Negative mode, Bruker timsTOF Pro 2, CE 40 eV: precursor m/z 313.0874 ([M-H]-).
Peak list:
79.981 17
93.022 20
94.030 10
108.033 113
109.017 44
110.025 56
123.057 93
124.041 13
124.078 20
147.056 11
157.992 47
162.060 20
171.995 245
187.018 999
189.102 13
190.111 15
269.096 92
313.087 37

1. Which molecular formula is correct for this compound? C13H18N2O5S
2. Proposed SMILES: O=C(O)C1CCCC(NS(=O)(=O)c2cncc(OC)c2)C1
3. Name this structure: 3-(5-methoxypyridine-3-sulfonamido)cyclohexane-1-carboxylic acid
